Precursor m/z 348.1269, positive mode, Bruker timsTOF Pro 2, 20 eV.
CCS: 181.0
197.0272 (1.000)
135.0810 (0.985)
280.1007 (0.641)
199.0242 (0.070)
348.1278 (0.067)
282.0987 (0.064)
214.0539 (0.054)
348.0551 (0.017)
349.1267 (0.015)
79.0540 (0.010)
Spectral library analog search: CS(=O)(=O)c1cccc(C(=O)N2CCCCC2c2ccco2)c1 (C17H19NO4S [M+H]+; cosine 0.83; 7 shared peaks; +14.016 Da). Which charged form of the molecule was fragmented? [M+H]+. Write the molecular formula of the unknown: C18H21NO4S. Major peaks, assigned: 280.1007 C14H18NO3S+; 214.0539 C9H12NO3S+; 197.0272 C9H9O3S+; 135.0810 C9H11O+. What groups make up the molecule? amide; sulfone; benzene ring; piperidine; furan. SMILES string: Cc1ccc(S(C)(=O)=O)cc1C(=O)N1CCCCC1c1ccco1.
